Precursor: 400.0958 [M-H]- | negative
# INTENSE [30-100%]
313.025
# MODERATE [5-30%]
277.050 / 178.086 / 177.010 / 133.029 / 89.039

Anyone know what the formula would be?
C21H20ClNO5
Which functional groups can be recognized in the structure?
phenol; alcohol; tertiary amine; benzene ring; pyrrolidine; aryl chloride
Connectivity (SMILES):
CN1CCC(c2c(O)cc(O)c3c(=O)cc(-c4ccccc4Cl)oc23)C1CO
Proposed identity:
riviciclib
Which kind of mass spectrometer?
Orbitrap ID-X
Energy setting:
NCE 60
